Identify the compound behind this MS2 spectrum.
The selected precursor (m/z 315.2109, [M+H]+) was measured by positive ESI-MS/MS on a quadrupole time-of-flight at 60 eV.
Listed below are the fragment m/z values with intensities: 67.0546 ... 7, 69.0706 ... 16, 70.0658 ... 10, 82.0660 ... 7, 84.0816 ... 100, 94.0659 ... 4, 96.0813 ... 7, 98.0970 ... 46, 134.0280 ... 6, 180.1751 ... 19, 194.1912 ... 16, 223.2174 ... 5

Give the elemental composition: C16H30N2O2S. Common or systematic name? 2-[1-(3-cyclopentylpropyl)piperidin-3-yl]-1lambda6,2-thiazolidine-1,1-dione. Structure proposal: O=S1(=O)CCCN1C1CCCN(CCCC2CCCC2)C1.
